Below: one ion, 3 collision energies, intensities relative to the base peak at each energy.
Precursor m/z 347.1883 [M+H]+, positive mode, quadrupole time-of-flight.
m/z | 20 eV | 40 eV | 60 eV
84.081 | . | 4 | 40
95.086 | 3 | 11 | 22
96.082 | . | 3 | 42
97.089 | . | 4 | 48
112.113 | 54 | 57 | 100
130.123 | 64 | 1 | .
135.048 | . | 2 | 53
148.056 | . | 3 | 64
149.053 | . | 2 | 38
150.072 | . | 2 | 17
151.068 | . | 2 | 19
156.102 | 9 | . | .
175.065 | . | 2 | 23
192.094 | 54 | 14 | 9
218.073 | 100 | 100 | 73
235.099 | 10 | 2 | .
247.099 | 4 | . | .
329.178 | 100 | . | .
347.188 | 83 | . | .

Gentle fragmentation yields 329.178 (C18H22FN4O+) as the main ion, while stronger fragmentation makes 112.113 (C7H14N+) the main ion.
{"fragments": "329.178 C18H22FN4O+; 235.099 C11H12FN4O+; 218.073 C11H9FN3O+; 192.094 C10H11FN3+; 175.065 C10H8FN2+; 130.123 C7H16NO+; 112.113 C7H14N+; 97.089 C6H11N+", "formula": "C18H23FN4O2", "smiles": "Cc1cc(NC(=O)N2CCCC2C(C)(C)O)nn1-c1cccc(F)c1", "name": "N-[1-(3-fluorophenyl)-5-methyl-1H-pyrazol-3-yl]-2-(2-hydroxypropan-2-yl)pyrrolidine-1-carboxamide"}
